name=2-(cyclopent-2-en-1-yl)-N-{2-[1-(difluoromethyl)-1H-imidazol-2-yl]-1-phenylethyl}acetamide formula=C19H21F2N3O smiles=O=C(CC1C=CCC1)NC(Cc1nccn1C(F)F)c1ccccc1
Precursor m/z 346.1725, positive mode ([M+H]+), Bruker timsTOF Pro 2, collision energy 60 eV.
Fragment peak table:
S (>30%): [171.0923 / 106.0656 [C7H8N+]]
M (5-30%): [221.0892 [C12H11F2N2+] / 169.0767 / 156.0689 / 133.0577 [C5H7F2N2+] / 83.0607 [C4H7N2+] / 79.0546 [C6H7+]]
CCS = 182.1
